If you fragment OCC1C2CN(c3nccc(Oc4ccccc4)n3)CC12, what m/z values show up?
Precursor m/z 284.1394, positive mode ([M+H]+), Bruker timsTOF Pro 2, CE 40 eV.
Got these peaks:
171.056 100 C10H7N2O+
188.082 82 C10H10N3O+
200.082 43 C11H10N3O+
119.061 29
77.039 24 C6H5+
70.029 21
94.041 17 C4H4N3+
212.082 17 C12H10N3O+
Ion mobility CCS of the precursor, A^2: 169.5
